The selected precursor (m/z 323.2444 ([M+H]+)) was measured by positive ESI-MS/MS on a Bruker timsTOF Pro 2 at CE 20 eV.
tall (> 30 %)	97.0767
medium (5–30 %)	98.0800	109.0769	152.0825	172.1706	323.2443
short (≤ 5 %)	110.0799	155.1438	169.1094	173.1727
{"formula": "C17H30N4O2", "fragments": "172.1706 C10H22NO+, 109.0769 C6H9N2+, 97.0767 C5H9N2+", "smiles": "CCC(CC)C1CC(NC(=O)NCc2cnn(C)c2C)CCO1"}
